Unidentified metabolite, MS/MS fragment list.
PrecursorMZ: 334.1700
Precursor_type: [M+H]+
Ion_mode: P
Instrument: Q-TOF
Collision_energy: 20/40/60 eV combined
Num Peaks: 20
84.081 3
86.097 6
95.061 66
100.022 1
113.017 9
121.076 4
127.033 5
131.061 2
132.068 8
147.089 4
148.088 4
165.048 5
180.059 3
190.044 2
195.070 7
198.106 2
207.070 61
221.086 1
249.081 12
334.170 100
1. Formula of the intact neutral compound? C16H23N5OS
2. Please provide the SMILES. Cn1cc(CCC(=O)Nc2nc(CN3CCCCC3)cs2)cn1
